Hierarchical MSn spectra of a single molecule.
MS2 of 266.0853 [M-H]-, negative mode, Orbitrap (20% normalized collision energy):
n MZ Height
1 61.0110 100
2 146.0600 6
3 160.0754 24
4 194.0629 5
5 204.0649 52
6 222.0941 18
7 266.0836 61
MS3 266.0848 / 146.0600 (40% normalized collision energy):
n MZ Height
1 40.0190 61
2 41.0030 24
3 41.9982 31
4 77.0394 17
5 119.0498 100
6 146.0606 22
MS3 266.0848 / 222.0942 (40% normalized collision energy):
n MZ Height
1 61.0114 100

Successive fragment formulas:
C13H16NO3S-, minus C4H8O2S gives C9H8NO-
C13H16NO3S-, minus CO2 gives C12H16NOS-
Q: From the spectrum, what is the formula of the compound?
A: C13H17NO3S
Q: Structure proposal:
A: CCSCCC(NC(=O)c1ccccc1)C(=O)O
